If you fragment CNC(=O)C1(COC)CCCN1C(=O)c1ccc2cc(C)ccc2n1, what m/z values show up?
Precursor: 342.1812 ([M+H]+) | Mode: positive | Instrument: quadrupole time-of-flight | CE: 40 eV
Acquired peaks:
114.0920 5 C6H12NO+
142.0660 100 C10H8N+
160.0767 8
170.0614 8 C11H8NO+
183.0930 5 C12H11N2+
223.1239 7 C15H15N2+
251.1185 6 C16H15N2O+
255.1501 3 C16H19N2O+
268.1210 4 C16H16N2O2+
283.1449 6 C17H19N2O2+
310.1560 2 C18H20N3O2+
CCS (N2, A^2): 179.2
